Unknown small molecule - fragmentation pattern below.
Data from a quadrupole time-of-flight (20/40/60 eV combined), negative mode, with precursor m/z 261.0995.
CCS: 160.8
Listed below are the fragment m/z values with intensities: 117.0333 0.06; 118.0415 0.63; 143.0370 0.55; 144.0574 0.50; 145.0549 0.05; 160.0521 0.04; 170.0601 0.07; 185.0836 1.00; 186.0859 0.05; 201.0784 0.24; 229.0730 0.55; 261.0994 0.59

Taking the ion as [M-H]-, the neutral mass is 261.0995 + 1.0073 = 262.1068 Da.
Within 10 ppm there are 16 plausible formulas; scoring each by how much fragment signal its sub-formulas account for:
C12H14N4O3 +0.7 ppm, 99%
C10H19N2O4P -5.6 ppm, 97%
C11H19ClN2O3 -6.3 ppm, 95%
C10H11FN8 -8.8 ppm, 83%
Candidate C12H14N4O3 preferred (+0.7 ppm, RDBE 8); candidates such as C10H19N2O4P achieve the same coverage only with more heteroatom kinds.
The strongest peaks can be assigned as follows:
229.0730 C11H9N4O2-, loss of methanol (CH4O)
201.0784 C10H9N4O-, loss of C2H4O2
185.0836 C10H9N4-, loss of C2H4O3
143.0370 C7H3N4-, loss of C5H10O3
118.0415 C6H4N3-, loss of C6H9NO3
Compound: c1cnc2[nH]cnc2c1C(=O)NC(C)(C)C(=O)OC; Formula: C12H14N4O3
